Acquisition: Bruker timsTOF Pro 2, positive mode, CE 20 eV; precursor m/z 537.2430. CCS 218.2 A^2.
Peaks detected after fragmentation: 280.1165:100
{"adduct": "[2M+Na]+", "formula": "C12H19NO5"}
